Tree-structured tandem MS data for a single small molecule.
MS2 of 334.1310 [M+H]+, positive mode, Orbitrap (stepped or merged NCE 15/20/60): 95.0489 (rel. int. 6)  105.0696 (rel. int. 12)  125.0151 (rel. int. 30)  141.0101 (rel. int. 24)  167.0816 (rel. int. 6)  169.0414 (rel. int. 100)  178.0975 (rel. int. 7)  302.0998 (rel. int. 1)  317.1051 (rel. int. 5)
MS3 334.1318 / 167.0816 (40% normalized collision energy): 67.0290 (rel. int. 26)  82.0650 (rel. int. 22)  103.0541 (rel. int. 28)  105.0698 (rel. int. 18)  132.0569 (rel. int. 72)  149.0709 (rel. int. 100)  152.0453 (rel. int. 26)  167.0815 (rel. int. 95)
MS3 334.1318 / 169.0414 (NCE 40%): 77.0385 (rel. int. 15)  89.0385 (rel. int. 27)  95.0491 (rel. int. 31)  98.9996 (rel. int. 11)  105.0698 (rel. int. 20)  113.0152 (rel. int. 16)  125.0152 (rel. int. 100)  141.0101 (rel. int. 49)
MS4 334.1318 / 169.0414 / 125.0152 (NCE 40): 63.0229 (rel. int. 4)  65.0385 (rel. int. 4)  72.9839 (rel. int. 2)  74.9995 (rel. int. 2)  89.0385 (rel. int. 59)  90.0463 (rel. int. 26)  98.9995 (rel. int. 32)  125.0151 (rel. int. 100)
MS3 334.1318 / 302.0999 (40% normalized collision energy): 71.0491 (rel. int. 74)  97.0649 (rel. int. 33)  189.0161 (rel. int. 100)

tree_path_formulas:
C17H21ClN3O2+, minus C8H11N3O gives C9H10ClO+, minus C2H4O gives C7H6Cl+
{"formula": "C17H20ClN3O2", "smiles": "CCOc1cc(Cl)ccc1CNC(=O)c1cc(C2CC2)n(C)n1"}
